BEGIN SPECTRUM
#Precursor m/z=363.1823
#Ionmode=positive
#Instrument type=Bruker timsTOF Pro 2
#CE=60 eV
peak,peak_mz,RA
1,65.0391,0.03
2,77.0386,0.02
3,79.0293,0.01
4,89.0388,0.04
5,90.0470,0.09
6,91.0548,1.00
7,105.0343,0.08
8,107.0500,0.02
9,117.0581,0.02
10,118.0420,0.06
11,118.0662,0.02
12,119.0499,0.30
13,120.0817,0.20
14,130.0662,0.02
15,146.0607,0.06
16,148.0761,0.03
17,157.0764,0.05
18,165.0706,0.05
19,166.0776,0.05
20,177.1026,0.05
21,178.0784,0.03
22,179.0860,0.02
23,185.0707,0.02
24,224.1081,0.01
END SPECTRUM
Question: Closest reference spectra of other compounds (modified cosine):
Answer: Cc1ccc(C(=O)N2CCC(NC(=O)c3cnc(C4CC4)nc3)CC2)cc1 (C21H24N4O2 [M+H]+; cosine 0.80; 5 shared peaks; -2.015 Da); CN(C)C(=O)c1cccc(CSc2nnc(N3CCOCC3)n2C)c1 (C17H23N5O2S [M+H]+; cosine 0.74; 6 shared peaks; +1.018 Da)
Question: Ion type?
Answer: [M+H]+
Question: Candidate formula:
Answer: C21H22N4O2
Question: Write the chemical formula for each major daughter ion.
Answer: 177.1026 C10H13N2O+, 157.0764 C10H9N2+, 146.0607 C9H8NO+, 120.0817 C8H10N+, 119.0499 C8H7O+, 105.0343 C7H5O+, 91.0548 C7H7+, 90.0470 C7H6+
Question: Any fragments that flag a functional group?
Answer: 105.0343 = benzoyl, 91.0548 = benzyl/tropylium
Question: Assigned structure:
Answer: CNC(=O)c1ccc(CN(C)C(=O)c2ccc(Cn3cccn3)cc2)cc1
Question: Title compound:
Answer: N-methyl-4-[(N-methyl-1-{4-[(1H-pyrazol-1-yl)methyl]phenyl}formamido)methyl]benzamide
